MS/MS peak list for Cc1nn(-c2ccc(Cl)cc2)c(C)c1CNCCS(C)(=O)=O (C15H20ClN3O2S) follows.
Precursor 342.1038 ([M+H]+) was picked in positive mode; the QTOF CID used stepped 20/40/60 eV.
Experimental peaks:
136.043=11.3 = C4H10NO2S+ / 143.073=12.8 / 152.026=16.3 / 157.088=5.3 / 167.073=5.8 = C12H9N+ / 169.076=8.0 = C11H9N2+ / 177.032=7.7 / 178.041=11.8 / 183.092=31.0 = C12H11N2+ / 192.058=11.2 / 207.069=36.3 = C11H12ClN2+ / 219.069=100.0 = C12H12ClN2+ / 342.105=44.1 = C15H21ClN3O2S+
